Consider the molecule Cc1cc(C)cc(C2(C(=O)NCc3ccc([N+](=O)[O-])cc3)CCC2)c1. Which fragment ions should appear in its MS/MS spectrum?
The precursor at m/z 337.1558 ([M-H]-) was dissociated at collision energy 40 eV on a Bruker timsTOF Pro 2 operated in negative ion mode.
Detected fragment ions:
Abundant (over 30%)	122.0246, 177.0310
Less abundant (5 to 30%)	150.0441, 177.0677, 178.0397
Low abundance (up to 5%)	309.1264
